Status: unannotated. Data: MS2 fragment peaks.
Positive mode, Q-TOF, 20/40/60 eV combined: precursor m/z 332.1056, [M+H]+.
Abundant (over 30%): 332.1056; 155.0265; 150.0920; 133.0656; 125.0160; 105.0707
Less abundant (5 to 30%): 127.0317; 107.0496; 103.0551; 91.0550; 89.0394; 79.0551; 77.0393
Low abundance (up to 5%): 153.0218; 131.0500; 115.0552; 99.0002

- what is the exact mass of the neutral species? 331.0975
- Which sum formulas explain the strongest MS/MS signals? 155.0265 C8H8ClO+, 150.0920 C9H12NO+, 125.0160 C7H6Cl+
- m/z 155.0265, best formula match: C8H8ClO+
- Proposed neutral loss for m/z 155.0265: C10H11NO2
- Chemical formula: C18H18ClNO3
- Unsaturation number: 10
- Functional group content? amide; methoxy; benzene ring; aryl chloride
- Give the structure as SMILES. COc1ccc(Cl)cc1CC(=O)NC1COc2ccccc2C1
